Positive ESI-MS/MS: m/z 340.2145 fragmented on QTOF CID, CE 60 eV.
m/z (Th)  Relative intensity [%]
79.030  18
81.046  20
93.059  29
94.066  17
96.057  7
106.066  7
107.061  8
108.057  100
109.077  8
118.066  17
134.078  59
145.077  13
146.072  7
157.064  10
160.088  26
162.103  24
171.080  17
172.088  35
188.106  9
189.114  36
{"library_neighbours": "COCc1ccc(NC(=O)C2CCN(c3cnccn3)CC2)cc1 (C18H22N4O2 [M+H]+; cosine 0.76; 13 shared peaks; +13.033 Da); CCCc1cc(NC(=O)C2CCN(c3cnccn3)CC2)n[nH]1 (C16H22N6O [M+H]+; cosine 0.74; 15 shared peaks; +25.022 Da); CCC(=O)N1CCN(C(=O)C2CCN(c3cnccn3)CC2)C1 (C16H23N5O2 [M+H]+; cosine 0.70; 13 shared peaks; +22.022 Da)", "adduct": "[M+H]+", "neutral_mass": "339.2059", "formula": "C19H25N5O", "fragments": "189.114 C10H13N4+, 172.088 C10H10N3+, 160.088 C9H10N3+, 108.057 C5H6N3+, 93.059 C6H7N+", "name": "N-[1-(phenylamino)propan-2-yl]-1-(pyrazin-2-yl)piperidine-4-carboxamide", "smiles": "CC(CNc1ccccc1)NC(=O)C1CCN(c2cnccn2)CC1"}
